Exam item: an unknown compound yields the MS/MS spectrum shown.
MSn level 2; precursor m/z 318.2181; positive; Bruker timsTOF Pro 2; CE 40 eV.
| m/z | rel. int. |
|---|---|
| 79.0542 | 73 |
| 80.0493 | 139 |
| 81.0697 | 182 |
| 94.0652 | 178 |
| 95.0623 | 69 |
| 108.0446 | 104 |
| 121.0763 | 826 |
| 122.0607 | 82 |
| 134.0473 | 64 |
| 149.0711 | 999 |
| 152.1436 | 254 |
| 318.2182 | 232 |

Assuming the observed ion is [M+H]+, M is 318.2181 - 1.0073 = 317.2108 Da.
12 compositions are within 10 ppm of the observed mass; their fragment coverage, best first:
C18H27N3O2 +1.6 ppm, 98%
C13H28ClN7 +4.3 ppm, 68%
C11H24FN9O +6.4 ppm, 66%
C11H27N9S -0.6 ppm, 56%
C16H26F3N3 +9.3 ppm, 56%
The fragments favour C18H27N3O2 (+1.6 ppm; RDBE 7).
Fragment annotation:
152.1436 C10H18N+, loss of C8H10N2O2
149.0711 C8H9N2O+, loss of C10H19NO
121.0763 C7H9N2+, loss of C11H19NO2
108.0446 C6H6NO+, loss of C12H22N2O
94.0652 C6H8N+, loss of C12H20N2O2
81.0697 C6H9+, loss of C12H19N3O2
80.0493 C5H6N+, loss of C13H22N2O2
Answer: C18H27N3O2, Cn1cc(C2CC2C(=O)N2CC(C)(C)OC3(CCCC3)C2)cn1
